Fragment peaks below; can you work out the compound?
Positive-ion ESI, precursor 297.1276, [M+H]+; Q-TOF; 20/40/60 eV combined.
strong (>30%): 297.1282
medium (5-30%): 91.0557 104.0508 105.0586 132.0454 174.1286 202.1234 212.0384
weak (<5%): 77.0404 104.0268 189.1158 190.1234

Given [M+H]+, one obtains M = 297.1276 - 1.0073 = 296.1203 Da.
32 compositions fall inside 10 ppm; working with C14H20N2O3S (+2.9 ppm; RDBE 6).
Product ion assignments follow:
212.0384 C9H10NO3S+, loss of piperidine (C5H11N)
202.1234 C13H16NO+, loss of CH5NO2S
132.0454 C8H6NO+, loss of C6H15NO2S
104.0508 C7H6N+, loss of C7H15NO3S
91.0557 C7H7+, loss of C7H14N2O3S; benzyl/tropylium
Portions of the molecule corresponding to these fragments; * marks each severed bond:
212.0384 *C(=O)c1ccc(CNS(C)(=O)=O)cc1
202.1234 *Cc1ccc(C(=O)N2CCCCC2)cc1
132.0454 *NCc1ccc(C(*)=O)cc1
104.0508 *NCc1ccc(*)cc1
Output: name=N-{[4-(piperidine-1-carbonyl)phenyl]methyl}methanesulfonamide; formula=C14H20N2O3S; smiles=CS(=O)(=O)NCc1ccc(C(=O)N2CCCCC2)cc1
